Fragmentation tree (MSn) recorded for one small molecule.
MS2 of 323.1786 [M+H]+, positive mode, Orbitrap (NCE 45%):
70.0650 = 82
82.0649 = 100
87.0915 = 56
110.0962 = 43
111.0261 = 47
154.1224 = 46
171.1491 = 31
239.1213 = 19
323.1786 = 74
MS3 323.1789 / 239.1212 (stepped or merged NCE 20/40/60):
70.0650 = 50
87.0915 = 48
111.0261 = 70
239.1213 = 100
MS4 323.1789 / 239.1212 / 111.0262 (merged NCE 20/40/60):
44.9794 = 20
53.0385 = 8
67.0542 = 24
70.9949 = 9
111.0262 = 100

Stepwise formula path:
C17H27N2O2S+, minus C5H8O gives C12H19N2OS+, minus C6H12N2O gives C6H7S+
{"formula": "C17H26N2O2S", "smiles": "Cc1ccsc1CCC(=O)NC1CCN(C2CCOCC2)C1"}
